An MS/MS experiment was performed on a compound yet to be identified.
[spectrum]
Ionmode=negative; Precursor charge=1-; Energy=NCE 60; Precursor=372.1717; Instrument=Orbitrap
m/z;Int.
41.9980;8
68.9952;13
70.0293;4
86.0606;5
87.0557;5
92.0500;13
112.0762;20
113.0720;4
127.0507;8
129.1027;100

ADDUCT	[M-H]-
FORMULA	C20H24FN3O3
SMILES	CCCNC(=O)C(C)NC(=O)NCc1cccc(Oc2ccccc2F)c1
